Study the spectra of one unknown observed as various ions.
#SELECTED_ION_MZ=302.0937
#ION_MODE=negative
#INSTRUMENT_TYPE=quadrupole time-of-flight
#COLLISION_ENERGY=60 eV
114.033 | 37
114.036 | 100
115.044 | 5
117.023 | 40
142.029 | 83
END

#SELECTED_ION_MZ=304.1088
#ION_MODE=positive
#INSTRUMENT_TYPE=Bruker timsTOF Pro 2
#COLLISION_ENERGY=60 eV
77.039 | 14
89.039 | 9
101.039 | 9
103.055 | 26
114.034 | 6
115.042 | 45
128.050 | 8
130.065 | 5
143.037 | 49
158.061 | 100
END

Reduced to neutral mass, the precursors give 303.1010 from 302.0937 as [M-H]-, 303.1015 from 304.1088 as [M+H]+.
FORMULA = C18H13N3O2
FRAGMENTS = from the [M+H]+ precursor, 158.061 C10H8NO+, 143.037 C9H5NO+, 128.050 C9H6N+, 115.042 C8H5N+, 77.039 C6H5+
SMILES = COc1ccc2nc(C(=O)Nc3ccc(C#N)cc3)ccc2c1
